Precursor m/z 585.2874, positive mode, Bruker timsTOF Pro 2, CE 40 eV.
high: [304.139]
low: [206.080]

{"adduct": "[2M+Na]+", "formula": "C12H19N5O3", "fragments": "304.139 C12H19N5NaO3+", "smiles": "COC1CCCCN(CC(=O)Nc2ncnn2C)C1=O", "name": "2-(3-methoxy-2-oxoazepan-1-yl)-N-(1-methyl-1H-1,2,4-triazol-5-yl)acetamide"}
